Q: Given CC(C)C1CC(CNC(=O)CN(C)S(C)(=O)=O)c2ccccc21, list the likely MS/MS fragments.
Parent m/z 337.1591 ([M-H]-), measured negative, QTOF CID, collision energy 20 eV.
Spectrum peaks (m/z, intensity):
strong (>30%): 78.9866 [CH3O2S-] 259.1819 [C16H23N2O-] 337.1590 [C17H25N2O3S-]
medium (5-30%): 63.9627 [O2S-]
Ion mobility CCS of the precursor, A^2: 183.6
